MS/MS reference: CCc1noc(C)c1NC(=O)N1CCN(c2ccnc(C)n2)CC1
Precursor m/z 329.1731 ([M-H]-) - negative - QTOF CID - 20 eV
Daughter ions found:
DOMINANT (> 30 %)	152.060	177.115
INTERMEDIATE (5–30 %)	98.025	108.057	122.073	139.051	232.120	274.131	287.163	329.173
MINOR (≤ 5 %)	125.072	134.073
CCS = 187.0
